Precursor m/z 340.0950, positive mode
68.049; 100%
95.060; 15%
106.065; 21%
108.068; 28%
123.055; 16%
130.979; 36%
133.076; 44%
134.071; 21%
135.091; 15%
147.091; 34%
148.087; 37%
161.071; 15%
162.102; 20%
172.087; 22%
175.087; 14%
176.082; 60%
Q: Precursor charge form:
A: [M+H]+
Q: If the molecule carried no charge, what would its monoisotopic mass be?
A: 339.0889
Q: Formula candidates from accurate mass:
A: C18H9N7O (+2.6 ppm), C14H14FN3O6 (+3.1 ppm), C14H17N3O5S (-3.4 ppm), C8H16F3N3O8 (-3.6 ppm), C11H19Cl2F4N3 (-4.4 ppm); 45 CHNOPSFCl formulas within 5 ppm
Q: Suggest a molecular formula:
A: C14H17N3O5S
Q: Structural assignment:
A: Cn1cc(C(=O)O)c(C2CCCN(S(=O)(=O)c3ccoc3)C2)n1
Q: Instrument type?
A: Orbitrap ID-X
Q: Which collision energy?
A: NCE 60%
